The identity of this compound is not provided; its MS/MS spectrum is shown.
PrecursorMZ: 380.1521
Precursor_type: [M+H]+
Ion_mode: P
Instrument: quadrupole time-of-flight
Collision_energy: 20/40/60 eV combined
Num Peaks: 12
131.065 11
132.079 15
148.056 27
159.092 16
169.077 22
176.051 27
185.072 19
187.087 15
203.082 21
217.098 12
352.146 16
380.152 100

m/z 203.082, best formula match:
C11H11N2O2+
Loss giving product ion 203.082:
C9H8FN3
Provide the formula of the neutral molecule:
C20H18FN5O2
Unsaturation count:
14
Which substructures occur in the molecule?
amide; lactam; benzene ring; aryl fluoride
Top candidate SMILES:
Cc1cc(F)ccc1-n1cc(C(=O)Nc2ccc3c(c2)CCCC(=O)N3)nn1
What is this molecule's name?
1-(4-fluoro-2-methylphenyl)-N-(2-oxo-2,3,4,5-tetrahydro-1H-1-benzazepin-7-yl)-1H-1,2,3-triazole-4-carboxamide
